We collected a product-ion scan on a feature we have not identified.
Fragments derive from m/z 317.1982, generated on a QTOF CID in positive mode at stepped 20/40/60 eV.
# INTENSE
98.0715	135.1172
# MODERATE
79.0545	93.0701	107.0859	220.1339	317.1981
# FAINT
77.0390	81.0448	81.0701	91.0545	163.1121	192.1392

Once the [M+H]+ adduct is accounted for, M = 317.1982 - 1.0073 = 316.1909 Da.
Accurate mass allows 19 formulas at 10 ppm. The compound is C17H24N4O2 (+3.2 ppm, 8 rings plus double bonds).
Annotated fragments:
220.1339 C13H18NO2+, loss of C4H7N3
163.1121 C11H15O+, loss of C6H10N4O
135.1172 C10H15+, loss of C7H10N4O2
107.0859 C8H11+, loss of C9H14N4O2
98.0715 C4H8N3+, loss of C13H17NO2
93.0701 C7H9+, loss of C10H16N4O2
79.0545 C6H7+, loss of C11H18N4O2
Parts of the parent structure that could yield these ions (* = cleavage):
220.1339 *C(=O)CNC(=O)C12CC3CC(CC(C3)C1)C2
163.1121 *C(=O)C12CC3CC(CC(C3)C1)C2
135.1172 *C12CC3CC(CC(C3)C1)C2
98.0715 *Nc1ccn(C)n1
Assigned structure Cn1ccc(NC(=O)CNC(=O)C23CC4CC(CC(C4)C2)C3)n1; molecular formula C17H24N4O2.
